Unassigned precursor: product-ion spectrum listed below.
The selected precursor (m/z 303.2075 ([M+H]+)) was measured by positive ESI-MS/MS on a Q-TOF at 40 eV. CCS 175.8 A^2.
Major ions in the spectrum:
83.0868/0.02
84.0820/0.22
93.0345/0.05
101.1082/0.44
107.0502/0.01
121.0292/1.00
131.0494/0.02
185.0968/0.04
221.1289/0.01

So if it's [M+H]+, the molecule itself is 303.2075 - 1.0073 = 302.2002 Da.
At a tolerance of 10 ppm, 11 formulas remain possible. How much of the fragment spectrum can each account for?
C18H26N2O2 +2.6 ppm, 100%
C13H27ClN6 +5.5 ppm, 97%
C11H23FN8O +7.7 ppm, 99%
Preferred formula C18H26N2O2 -- +2.6 ppm, RDBE 7, strongest fragment support.
With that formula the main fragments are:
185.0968 C13H13O+, loss of C5H14N2O
121.0292 C7H5O2+, loss of C11H22N2
101.1082 C5H13N2+, loss of C13H14O2
93.0345 C6H5O+, loss of C12H22N2O
84.0820 C5H10N+, loss of C13H17NO2
Which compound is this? 1-{1-[2-(cyclohexyloxy)benzoyl]pyrrolidin-3-yl}methanamine, C18H26N2O2, SMILES NCC1CCN(C(=O)c2ccccc2OC2CCCCC2)C1.
